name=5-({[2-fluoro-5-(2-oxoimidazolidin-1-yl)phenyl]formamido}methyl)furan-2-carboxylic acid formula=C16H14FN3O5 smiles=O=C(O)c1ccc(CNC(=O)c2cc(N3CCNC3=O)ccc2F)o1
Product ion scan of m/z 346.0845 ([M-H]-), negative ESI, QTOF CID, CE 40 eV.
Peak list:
+++ (30-100%): 151.0677, 131.0615, 136.0565, 159.0554, 179.0629
++ (5-30%): 134.0414, 116.0503, 259.0915, 212.0620, 231.0902, 254.0948, 212.0571, 253.0603, 213.0701
+ (0-5%): 237.0627, 211.0874, 120.0457, 211.0534
